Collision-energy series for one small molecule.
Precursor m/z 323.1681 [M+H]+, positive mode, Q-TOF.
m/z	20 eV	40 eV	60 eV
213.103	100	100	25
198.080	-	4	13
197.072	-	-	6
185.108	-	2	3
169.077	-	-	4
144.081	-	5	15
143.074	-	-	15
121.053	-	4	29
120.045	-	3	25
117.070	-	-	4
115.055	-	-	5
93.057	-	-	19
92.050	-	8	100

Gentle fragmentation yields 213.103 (C13H13N2O+) as the main ion, while stronger fragmentation makes 92.050 (C6H6N+) the main ion.
What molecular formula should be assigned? C16H20F2N4O. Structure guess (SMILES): Cc1cc(C(=O)NCC(F)(F)CN)c(C)n1Cc1ccncc1.
